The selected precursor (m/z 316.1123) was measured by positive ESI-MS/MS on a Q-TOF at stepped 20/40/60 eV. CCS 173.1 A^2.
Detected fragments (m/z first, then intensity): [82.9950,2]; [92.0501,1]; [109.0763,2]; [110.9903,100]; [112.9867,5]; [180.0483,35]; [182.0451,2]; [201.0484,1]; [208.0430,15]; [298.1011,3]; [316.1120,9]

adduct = [M+H]+
formula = C16H17N3O2S
smiles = Cc1ccnc(NC(=O)C2CCCN2C(=O)c2cccs2)c1
